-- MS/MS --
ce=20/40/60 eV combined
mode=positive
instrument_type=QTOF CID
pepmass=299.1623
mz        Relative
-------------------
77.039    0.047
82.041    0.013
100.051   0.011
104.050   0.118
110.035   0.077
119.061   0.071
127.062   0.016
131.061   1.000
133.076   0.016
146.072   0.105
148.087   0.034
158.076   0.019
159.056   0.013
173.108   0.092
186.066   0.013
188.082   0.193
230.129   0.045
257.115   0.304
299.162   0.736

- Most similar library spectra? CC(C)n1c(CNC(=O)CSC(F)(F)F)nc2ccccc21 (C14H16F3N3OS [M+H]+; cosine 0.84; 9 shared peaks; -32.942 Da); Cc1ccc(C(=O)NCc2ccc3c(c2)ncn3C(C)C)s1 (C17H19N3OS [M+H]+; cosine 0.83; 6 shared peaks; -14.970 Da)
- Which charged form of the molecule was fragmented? [M+H]+
- Exact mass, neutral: 298.1542
- Identify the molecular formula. C15H18N6O
- Major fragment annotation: 257.115 C12H13N6O+; 188.082 C10H10N3O+; 173.108 C11H13N2+; 146.072 C8H8N3+; 131.061 C8H7N2+; 119.061 C7H7N2+; 110.035 C4H4N3O+; 77.039 C6H5+
- Any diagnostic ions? 77.039 = phenyl
- Predicted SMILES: CC(C)n1c(CNC(=O)Cn2cncn2)nc2ccccc21
